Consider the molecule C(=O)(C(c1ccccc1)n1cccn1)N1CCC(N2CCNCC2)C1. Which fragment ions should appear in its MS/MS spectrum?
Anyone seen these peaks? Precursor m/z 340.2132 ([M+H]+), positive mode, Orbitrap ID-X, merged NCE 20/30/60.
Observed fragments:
84.068 (Intensität 26);
87.092 (Intensität 17);
91.054 (Intensität 20);
125.107 (Intensität 100);
154.134 (Intensität 40);
158.096 (Intensität 18);
272.176 (Intensität 38);
340.213 (Intensität 81)
